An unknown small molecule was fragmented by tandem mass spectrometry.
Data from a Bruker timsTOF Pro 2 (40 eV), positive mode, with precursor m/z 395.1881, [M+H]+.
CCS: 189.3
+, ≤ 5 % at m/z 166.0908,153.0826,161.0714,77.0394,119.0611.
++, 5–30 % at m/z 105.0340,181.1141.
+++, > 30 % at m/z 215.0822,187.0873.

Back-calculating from [M+H]+, 395.1881 - 1.0073 yields a neutral mass of 394.1808 Da.
Accurate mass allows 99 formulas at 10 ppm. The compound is C22H23FN4O2 (+0.8 ppm, 13 rings plus double bonds).
How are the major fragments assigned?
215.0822 C12H11N2O2+, loss of C10H13FN2
181.1141 C10H14FN2+, loss of C12H10N2O2
Everything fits CN1CCCN(C(=O)CCCc2nnc(-c3ccccc3)o2)c2cc(F)ccc21, a C22H23FN4O2 molecule.
